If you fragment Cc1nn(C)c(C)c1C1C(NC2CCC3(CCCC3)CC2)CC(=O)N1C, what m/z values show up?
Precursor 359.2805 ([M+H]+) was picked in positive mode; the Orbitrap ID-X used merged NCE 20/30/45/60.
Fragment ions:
Big peaks, over 30% at m/z 81.0696 [C6H9+],95.0853 [C7H11+],192.1129 [C10H14N3O+],249.1959 [C15H25N2O+],359.2798 [C21H35N4O+].
Mid-size peaks, 5 to 30% at m/z 56.0494 [C3H6N+],67.0541 [C5H7+],96.0441 [C5H6NO+],109.0758 [C6H9N2+],111.0915 [C6H11N2+],113.0707 [C5H9N2O+],123.0915 [C7H11N2+],147.0914 [C9H11N2+],149.1071 [C9H13N2+],150.1023 [C8H12N3+],164.1180 [C9H14N3+],166.1336 [C9H16N3+],206.1287 [C11H16N3O+],223.1552 [C11H19N4O+],328.2381 [C20H30N3O+].
